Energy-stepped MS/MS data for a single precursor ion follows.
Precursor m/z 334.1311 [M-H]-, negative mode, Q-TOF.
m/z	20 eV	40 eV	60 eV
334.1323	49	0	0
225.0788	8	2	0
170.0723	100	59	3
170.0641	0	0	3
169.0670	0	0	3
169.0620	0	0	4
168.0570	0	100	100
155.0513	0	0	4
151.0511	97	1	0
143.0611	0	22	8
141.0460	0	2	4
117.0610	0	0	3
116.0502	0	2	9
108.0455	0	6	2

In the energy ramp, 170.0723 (C10H8N3-) starts as the base peak and 168.0570 (C10H6N3-) ends as it.
Q: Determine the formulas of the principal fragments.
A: 170.0723 C10H8N3-, 168.0570 C10H6N3-, 151.0511 C7H7N2O2-, 143.0611 C9H7N2-
Q: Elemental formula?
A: C18H17N5O2
Q: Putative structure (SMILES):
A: O=C(c1cnc(C2CC2)o1)N1CCc2nc[nH]c2C1c1cccnc1
Q: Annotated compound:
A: 3-[5-(2-cyclopropyl-1,3-oxazole-5-carbonyl)-3H,4H,5H,6H,7H-imidazo[4,5-c]pyridin-4-yl]pyridine
